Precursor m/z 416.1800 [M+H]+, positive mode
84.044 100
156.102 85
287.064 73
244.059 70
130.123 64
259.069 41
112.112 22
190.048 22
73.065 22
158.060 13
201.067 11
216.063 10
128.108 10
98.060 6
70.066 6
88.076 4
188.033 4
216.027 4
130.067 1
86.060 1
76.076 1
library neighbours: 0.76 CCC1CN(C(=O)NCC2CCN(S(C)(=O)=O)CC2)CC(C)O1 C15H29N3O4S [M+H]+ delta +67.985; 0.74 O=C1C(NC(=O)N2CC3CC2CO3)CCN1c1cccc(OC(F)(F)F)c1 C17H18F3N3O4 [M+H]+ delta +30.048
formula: C19H24F3N3O4
fragments: 287.064 C12H10F3N2O3+, 156.102 C8H14NO2+, 84.044 C4H6NO+
groups: lactam; urea; benzene ring; morpholine; trifluoromethyl
smiles: CCC1CN(C(=O)NC2CCN(c3cccc(OC(F)(F)F)c3)C2=O)CC(C)O1
instrument: Bruker timsTOF Pro 2
collision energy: 40 eV
ccs: 204.2
